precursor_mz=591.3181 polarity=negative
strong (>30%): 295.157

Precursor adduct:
[2M-H]-
Determine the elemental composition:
C17H20N4O
Assign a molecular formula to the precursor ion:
C34H39N8O2-
Fragment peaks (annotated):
295.157 C17H19N4O-
Which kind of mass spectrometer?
Bruker timsTOF Pro 2
CE:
stepped 20/40/60 eV
Collision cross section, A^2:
245.6
